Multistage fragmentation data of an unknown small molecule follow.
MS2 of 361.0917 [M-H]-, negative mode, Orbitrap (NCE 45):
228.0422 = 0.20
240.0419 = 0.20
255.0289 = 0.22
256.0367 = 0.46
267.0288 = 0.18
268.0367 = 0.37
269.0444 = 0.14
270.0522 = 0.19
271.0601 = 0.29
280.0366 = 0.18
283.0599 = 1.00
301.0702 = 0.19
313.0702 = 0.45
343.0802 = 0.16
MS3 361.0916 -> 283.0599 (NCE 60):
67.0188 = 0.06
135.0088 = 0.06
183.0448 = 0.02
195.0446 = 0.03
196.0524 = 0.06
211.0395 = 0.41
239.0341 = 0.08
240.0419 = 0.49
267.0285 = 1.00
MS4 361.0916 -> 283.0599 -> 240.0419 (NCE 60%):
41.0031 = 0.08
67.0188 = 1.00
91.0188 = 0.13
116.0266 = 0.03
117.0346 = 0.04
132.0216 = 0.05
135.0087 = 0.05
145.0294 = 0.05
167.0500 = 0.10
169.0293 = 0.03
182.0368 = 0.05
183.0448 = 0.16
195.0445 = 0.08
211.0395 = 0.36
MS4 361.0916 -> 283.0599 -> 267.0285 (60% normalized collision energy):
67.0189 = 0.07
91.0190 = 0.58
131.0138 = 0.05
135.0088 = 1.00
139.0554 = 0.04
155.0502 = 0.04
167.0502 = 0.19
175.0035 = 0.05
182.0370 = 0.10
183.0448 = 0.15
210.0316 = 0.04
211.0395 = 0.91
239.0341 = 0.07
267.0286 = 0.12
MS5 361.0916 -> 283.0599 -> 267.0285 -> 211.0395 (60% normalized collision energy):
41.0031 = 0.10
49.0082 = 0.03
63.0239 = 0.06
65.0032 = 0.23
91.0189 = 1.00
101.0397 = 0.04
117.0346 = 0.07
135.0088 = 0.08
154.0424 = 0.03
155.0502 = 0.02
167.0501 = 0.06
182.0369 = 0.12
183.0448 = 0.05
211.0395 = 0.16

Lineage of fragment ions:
C18H17O8- -(C2H6O3)-> C16H11O5- -(C2H3O)-> C14H8O4-
C18H17O8- -(C2H6O3)-> C16H11O5- -(CH4)-> C15H7O5- -(C2O2)-> C13H7O3-
Formula: C18H18O8
Smiles: COc1cc(O)c(C(CO)C(O)CO)c2oc3cccc(O)c3c(=O)c12
Name: Secosterigmatocystin
Reported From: Bipolaris sorokiniana, Aspergillus nidulans
